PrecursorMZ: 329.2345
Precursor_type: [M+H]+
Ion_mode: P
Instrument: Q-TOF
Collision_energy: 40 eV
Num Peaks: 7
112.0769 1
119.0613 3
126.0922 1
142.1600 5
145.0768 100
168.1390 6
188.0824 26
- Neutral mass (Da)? 328.2263
- Formula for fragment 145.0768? C9H9N2+
- What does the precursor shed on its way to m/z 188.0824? C9H19N
- What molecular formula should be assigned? C19H28N4O
- What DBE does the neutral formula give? 8
- Give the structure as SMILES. C1(CC(C)(C)C)CCCN1C(=O)NCc1cn2cc(C)ccc2n1
